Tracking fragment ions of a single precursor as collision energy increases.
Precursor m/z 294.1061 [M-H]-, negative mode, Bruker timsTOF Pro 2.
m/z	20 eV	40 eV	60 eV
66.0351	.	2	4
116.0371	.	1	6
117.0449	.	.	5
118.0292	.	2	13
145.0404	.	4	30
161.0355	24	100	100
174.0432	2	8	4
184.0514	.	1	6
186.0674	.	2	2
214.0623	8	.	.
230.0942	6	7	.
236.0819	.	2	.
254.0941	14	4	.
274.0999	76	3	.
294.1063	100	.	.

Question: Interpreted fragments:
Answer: 274.0999 C14H13FN3O2-; 254.0941 C14H12N3O2-; 145.0404 C8H5N2O-
Question: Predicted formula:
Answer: C14H15F2N3O2
Question: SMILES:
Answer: O=c1c2ccccc2nc(NC2CC(F)(F)C2)n1CCO
Question: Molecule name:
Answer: 2-[(3,3-difluorocyclobutyl)amino]-3-(2-hydroxyethyl)-3,4-dihydroquinazolin-4-one
